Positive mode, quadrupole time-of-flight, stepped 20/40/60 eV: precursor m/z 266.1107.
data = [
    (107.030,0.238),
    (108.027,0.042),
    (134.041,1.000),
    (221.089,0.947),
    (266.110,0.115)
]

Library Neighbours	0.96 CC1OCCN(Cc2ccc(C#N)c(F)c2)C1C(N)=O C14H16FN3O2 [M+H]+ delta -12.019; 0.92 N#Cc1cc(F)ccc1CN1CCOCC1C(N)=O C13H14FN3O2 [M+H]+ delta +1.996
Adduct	[M+H]+
Formula	C13H13F2N3O
Fragments	221.089 C12H11F2N2+, 107.030 C7H4F+
Smiles	N#Cc1ccc(F)c(CN2CC(F)CC2C(N)=O)c1
